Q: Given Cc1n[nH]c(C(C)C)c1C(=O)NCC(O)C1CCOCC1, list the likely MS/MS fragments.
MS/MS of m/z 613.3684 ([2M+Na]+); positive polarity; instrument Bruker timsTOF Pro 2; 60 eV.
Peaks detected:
318.1797 (100)
CCS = 245.6
